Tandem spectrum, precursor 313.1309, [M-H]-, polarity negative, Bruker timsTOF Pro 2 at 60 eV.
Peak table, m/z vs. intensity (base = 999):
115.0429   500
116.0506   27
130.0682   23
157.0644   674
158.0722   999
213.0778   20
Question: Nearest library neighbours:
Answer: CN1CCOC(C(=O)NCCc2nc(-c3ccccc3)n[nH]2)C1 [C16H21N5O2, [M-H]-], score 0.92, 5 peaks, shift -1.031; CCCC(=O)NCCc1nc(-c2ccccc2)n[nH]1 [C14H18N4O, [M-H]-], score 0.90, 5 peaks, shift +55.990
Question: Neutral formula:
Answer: C16H18N4O3
Question: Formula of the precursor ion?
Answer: C16H17N4O3-
Question: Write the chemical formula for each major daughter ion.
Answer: 158.0722 C9H8N3-; 157.0644 C11H9O-; 115.0429 C8H5N-
Question: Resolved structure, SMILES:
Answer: Cc1nnc(-c2ccc(C(=O)N3CCCC(C(=O)O)C3)cc2)[nH]1
